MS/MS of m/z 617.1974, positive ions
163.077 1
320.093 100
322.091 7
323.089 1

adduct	[2M+Na]+
formula	C14H19NO4S
precursor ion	C28H38N2NaO8S2+
groups	carboxylic acid; sulfonamide; benzene ring; piperidine
smiles	c1ccccc1CCS(=O)(=O)N1CCCC(C(=O)O)C1
instrument	Bruker timsTOF Pro 2
collision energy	60 eV
ccs	238.6
